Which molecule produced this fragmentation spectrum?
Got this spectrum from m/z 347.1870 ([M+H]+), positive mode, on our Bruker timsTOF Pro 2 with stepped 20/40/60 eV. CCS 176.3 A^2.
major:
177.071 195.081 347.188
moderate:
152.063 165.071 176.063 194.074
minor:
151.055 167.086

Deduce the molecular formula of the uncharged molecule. C21H22N4O
Connectivity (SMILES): c1cccc(Cc2ccccc2)c1C(=O)N1CCn2c(CC)nnc2C1
